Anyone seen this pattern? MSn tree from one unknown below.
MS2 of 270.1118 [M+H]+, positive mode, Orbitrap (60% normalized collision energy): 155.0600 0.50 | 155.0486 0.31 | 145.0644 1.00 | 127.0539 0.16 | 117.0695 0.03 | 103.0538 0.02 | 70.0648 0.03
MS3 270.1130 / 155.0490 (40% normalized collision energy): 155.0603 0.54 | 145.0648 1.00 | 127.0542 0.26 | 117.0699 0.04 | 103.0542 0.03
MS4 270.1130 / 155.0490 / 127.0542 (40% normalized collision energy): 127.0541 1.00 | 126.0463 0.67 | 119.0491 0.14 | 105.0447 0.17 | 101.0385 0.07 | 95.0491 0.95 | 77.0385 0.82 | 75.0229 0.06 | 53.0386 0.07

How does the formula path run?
C16H16NO3+, minus C5H9NO2 gives C11H7O+, minus CO gives C10H7+
1. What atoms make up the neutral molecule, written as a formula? C16H15NO3
2. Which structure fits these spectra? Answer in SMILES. O=C(NC1(C(=O)O)CCC1)c1ccc2ccccc2c1
